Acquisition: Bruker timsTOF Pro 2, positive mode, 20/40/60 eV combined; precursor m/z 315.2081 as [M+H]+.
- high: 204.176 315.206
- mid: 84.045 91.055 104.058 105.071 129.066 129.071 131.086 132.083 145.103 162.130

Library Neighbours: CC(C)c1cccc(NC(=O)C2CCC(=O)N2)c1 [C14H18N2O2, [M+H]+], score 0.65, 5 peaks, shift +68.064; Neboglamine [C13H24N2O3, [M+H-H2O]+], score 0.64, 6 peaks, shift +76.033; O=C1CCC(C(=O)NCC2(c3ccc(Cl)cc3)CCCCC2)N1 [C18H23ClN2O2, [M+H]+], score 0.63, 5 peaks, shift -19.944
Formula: C19H26N2O2
Fragments: 204.176 C14H22N+; 131.086 C10H11+; 129.071 C10H9+; 129.066 C5H9N2O2+; 84.045 C4H6NO+
Smiles: CC(C)Cc1ccc(C(NC(=O)C2CCC(=O)N2)C2CC2)cc1
